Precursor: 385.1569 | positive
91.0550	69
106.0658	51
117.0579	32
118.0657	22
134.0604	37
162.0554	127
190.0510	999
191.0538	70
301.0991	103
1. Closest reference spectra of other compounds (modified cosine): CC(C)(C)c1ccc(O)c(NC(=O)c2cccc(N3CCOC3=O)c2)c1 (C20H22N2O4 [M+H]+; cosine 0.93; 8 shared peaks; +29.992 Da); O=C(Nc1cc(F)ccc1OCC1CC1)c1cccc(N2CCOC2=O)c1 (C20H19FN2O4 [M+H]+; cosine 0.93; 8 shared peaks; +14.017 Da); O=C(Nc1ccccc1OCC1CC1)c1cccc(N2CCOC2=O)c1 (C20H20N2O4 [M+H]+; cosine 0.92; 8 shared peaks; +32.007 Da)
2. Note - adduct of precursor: [M+H]+
3. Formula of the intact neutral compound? C21H21FN2O4
4. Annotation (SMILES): O=C1OCCN1c1cccc(C(=O)N(c2cccc(F)c2)C2CCOCC2)c1
5. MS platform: Bruker timsTOF Pro 2
6. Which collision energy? 20/40/60 eV combined
7. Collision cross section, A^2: 187.9
